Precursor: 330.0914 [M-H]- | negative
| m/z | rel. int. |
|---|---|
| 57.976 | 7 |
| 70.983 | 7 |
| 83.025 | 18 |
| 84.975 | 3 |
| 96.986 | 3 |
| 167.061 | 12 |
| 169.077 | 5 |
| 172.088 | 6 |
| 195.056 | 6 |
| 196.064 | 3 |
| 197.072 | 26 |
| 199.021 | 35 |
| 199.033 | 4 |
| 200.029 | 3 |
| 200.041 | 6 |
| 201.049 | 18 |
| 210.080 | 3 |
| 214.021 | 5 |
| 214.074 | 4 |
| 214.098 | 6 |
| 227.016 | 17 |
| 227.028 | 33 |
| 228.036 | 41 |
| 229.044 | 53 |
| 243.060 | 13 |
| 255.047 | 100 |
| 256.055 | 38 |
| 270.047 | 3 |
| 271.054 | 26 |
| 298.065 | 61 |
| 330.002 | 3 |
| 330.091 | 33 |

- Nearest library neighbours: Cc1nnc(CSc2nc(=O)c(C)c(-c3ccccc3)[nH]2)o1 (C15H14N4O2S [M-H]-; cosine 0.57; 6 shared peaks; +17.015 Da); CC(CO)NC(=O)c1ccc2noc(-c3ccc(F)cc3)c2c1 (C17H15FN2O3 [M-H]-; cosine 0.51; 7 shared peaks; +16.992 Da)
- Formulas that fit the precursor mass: C16H17N3O3S (-1.2 ppm), C9H11F6N7 (+2.0 ppm), C18H18ClNO3 (+3.5 ppm); 34 CHNOPSFCl formulas within 5 ppm
- Best-fit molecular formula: C16H17N3O3S
- MS2 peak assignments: 298.065 C15H12N3O2S-, 229.044 C12H9N2OS-, 228.036 C12H8N2OS-
- Give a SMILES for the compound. COc1cccc2c1N(C(=O)c1csc(NC(C)=O)n1)CCC2
- Instrument: Orbitrap ID-X, MSn scans merged into one pseudo-MS2
- CE: merged NCE 20/30/40/60
